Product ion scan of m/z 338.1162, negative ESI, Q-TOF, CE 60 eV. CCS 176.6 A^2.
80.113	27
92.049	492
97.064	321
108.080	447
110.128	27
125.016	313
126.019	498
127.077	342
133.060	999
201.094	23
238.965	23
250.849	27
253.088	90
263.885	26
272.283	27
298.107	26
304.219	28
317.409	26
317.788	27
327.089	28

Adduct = [M-H]-
Neutral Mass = 339.1237
Candidate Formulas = C17H22ClNO4 (-0.8 ppm), C16H14FN7O (-2.7 ppm), C16H19F2N3OS (+5.3 ppm), C10H22Cl2F3N5 (+9.0 ppm), C12H26N3O2PS2 (+9.1 ppm); 61 CHNOPSFCl formulas within 10 ppm
Formula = C17H22ClNO4
Fragments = 127.077 C7H11O2-; 125.016 C7H6Cl-; 108.080 C7H10N-; 97.064 C6H9O-; 92.049 C6H6N-
Smiles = O=C(O)c1cccc(Cl)c1CN1CCOCC1CC1CCCO1
